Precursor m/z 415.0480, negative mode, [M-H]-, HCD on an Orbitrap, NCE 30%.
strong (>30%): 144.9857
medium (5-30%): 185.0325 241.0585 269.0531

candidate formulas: C18H13ClF4N2O3 (+0.5 ppm), C16H15ClF6N2S (+1.0 ppm), C12H11F2N8O5P (-1.3 ppm), C14H23ClFN2O3PS2 (-1.8 ppm), C16H12N6O6S (+3.3 ppm); 146 CHNOPSFCl formulas within 5 ppm
formula: C18H13ClF4N2O3
fragments: 185.0325 C8H4F3N2-, 144.9857 C6H3ClFO-
class: Benzene and substituted derivatives / Trifluoromethylbenzenes
smiles: CC(O)(COc1ccc(Cl)c(F)c1)C(=O)Nc1ccc(C#N)c(C(F)(F)F)c1
name: S-23
